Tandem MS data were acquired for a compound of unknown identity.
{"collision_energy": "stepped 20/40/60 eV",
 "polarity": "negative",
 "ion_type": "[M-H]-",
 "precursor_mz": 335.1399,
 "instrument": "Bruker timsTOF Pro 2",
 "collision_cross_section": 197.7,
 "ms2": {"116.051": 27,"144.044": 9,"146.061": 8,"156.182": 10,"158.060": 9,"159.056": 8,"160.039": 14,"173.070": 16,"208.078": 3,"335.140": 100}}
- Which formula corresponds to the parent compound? C20H20N2O3
- SMILES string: COc1cccc(C2CC(O)CN2C(=O)c2cccc3cc[nH]c23)c1
